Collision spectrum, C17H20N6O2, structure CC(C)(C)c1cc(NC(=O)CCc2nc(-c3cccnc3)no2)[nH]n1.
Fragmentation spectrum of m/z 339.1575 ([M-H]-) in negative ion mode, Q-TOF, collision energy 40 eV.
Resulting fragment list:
m/e: 138.1036; 192.1138; 164.0836; 96.0089; 150.1029; 149.0592; 193.1101; 98.0245
Abundance: 100; 50; 35; 10; 8; 5; 3; 2
Collision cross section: 195.7
